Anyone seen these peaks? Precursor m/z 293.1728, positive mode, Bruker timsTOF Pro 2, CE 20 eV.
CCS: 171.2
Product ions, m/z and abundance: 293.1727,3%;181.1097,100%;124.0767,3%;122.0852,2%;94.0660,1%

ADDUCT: [M+H]+
CANDIDATE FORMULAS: C15H23F3O2 (+1.7 ppm), C13H20N6O2 (+2.6 ppm), C11H25N4O3P (-3.1 ppm), C13H28N2OS2 (+4.2 ppm), C17H24O4 (-6.6 ppm); 17 CHNOPSFCl formulas within 10 ppm
FORMULA: C13H20N6O2
FRAGMENTS: 181.1097 C8H13N4O+
GROUPS: methoxy, tertiary amine, pyrrolidine
SMILES: n1oc(CN2CC(OC)C(c3c[nH]nn3)C2)nc1C(C)C
